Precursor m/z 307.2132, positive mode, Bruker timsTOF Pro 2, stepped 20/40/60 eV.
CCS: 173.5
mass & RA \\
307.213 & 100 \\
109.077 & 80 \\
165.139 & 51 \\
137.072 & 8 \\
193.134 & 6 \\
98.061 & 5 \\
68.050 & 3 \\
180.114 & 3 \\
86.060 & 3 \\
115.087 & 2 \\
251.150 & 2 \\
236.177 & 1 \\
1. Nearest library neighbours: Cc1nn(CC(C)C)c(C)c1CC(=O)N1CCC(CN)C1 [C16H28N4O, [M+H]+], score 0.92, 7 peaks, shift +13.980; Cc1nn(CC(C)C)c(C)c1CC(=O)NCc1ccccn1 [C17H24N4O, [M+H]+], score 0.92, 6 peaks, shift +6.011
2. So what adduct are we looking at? [M+H]+
3. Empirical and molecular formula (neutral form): C16H26N4O2
4. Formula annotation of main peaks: 193.134 C11H17N2O+; 165.139 C10H17N2+; 137.072 C7H9N2O+; 109.077 C6H9N2+; 98.061 C5H8NO+
5. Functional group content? amide, lactam, pyrazole
6. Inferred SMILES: Cc1nn(CC(C)C)c(C)c1CC(=O)N1CCNC(=O)CC1
